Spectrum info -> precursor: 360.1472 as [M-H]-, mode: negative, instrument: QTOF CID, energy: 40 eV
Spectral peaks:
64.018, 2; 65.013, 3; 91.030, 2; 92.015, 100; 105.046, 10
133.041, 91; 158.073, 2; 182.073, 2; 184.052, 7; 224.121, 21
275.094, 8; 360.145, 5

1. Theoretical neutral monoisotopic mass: 361.1539
2. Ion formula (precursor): C20H18N5O2-
3. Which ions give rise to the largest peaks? 275.094 C16H11N4O-; 184.052 C10H6N3O-; 133.041 C7H5N2O-; 105.046 C6H5N2-
4. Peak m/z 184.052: C10H6N3O-
5. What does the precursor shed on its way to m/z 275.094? C4H7NO
6. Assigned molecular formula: C20H19N5O2
7. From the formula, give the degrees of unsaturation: 14
8. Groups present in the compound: amide, benzene ring, furan, imidazole, pyrazole
9. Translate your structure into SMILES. CCCn1ccnc1-c1cccc(NC(=O)c2cc(-c3ccco3)[nH]n2)c1
10. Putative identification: 5-(furan-2-yl)-N-[3-(1-propyl-1H-imidazol-2-yl)phenyl]-1H-pyrazole-3-carboxamide
